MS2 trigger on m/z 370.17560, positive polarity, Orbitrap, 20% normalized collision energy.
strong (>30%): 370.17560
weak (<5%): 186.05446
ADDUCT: [M+H]+
FORMULA: C20H23N3O4
SMILES: C(=O)(c1ccnc2ccc(OC)cc12)N1CCN(C(=O)C2CCCO2)CC1
